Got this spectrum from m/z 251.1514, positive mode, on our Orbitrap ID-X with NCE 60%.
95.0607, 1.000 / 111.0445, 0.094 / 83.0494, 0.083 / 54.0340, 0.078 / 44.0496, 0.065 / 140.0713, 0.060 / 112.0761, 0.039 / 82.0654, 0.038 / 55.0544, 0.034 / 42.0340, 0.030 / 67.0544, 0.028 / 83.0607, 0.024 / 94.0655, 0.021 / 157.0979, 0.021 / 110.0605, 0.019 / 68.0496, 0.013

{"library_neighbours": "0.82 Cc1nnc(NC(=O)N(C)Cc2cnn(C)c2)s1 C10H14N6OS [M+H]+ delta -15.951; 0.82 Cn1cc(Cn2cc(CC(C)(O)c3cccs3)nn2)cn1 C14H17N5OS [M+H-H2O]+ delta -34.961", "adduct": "[M+H]+", "formula": "C12H18N4O2", "rdbe": "6", "smiles": "Cc1[nH]cnc1CNC(=O)C12CNCC1COC2"}
